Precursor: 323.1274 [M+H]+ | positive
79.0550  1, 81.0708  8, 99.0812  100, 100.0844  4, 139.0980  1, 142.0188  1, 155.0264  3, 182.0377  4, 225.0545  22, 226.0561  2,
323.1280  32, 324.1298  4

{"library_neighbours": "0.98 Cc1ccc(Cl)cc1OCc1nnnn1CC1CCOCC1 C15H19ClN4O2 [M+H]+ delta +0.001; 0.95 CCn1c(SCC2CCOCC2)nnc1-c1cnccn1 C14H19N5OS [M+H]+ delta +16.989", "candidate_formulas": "C15H19ClN4O2 (+1.5 ppm), C9H19F4N4O2P (+6.0 ppm), C18H17F3O2 (+6.4 ppm); 60 CHNOPSFCl formulas within 10 ppm", "formula": "C15H19ClN4O2", "precursor_ion": "C15H20ClN4O2+", "smiles": "Cc1ccc(OCc2nnnn2CC2CCOCC2)c(Cl)c1", "name": "5-[(2-chloro-4-methylphenoxy)methyl]-1-[(oxan-4-yl)methyl]-1H-1,2,3,4-tetrazole", "instrument": "Bruker timsTOF Pro 2", "collision_energy": "20 eV", "ccs": "176.8"}
